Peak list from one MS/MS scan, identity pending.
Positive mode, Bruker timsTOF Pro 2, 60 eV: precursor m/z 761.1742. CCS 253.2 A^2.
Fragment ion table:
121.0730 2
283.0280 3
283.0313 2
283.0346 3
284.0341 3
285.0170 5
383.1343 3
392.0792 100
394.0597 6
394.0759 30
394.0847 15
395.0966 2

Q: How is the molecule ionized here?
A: [2M+Na]+
Q: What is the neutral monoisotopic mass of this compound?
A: 369.0914
Q: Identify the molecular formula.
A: C16H20ClN3O3S
Q: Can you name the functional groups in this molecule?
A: tertiary amine, sulfonamide, benzene ring, aryl chloride
Q: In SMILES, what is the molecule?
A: C1CN(Cc2cc(-c3ccc(Cl)cc3)no2)CCN(S(C)(=O)=O)C1
Q: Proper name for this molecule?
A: 1-{[3-(4-chlorophenyl)-1,2-oxazol-5-yl]methyl}-4-methanesulfonyl-1,4-diazepane
